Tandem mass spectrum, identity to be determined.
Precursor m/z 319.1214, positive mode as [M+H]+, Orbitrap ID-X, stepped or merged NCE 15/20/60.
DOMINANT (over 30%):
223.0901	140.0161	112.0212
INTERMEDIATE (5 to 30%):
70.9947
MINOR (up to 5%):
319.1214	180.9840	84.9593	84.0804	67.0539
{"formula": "C15H18N4O2S", "smiles": "C1CCC(Oc2cccnn2)CN1C(=O)c1sc(C)nc1C"}
